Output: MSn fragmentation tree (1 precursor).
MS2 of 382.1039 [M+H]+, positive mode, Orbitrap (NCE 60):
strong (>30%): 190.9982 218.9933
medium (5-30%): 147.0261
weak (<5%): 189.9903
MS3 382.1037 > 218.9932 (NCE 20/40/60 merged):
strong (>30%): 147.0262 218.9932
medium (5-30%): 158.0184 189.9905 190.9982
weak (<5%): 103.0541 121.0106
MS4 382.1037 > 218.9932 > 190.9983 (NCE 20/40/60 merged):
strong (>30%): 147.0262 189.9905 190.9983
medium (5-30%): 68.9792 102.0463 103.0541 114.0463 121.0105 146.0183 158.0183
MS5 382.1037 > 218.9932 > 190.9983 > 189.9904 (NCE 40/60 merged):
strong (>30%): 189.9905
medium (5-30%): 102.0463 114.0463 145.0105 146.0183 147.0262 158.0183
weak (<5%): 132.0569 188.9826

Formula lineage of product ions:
C20H20N3OS2+ -(C9H13N3)-> C11H7OS2+ -(CO)-> C10H7S2+ -(H)-> C10H6S2+
FORMULA	C20H19N3OS2
SMILES	O=C(c1cc2c(s1)-c1ccsc1CC2)N1CCN(c2ccccn2)CC1
NAME	4,5-dihydrothieno[2,3-e][1]benzothiophen-2-yl[4-(2-pyridyl)piperazino]methanone
